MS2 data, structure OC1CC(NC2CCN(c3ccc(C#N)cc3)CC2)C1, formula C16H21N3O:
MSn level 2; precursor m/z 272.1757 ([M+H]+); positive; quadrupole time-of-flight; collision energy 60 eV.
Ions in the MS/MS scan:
169.076  0.13 "C11H9N2+"
168.067  0.02 "C11H8N2+"
157.077  0.04 "C10H9N2+"
155.061  0.09 "C10H7N2+"
143.060  0.22 "C9H7N2+"
142.053  0.09 "C9H6N2+"
131.061  0.42 "C8H7N2+"
130.042  0.18
129.045  0.48 "C8H5N2+"
117.059  0.03
116.050  0.12 "C8H6N+"
104.049  0.13 "C7H6N+"
102.034  1.00 "C7H4N+"
78.033  0.03 "C5H4N+"
77.039  0.11 "C6H5+"
75.023  0.05 "C6H3+"
CCS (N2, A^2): 173.0
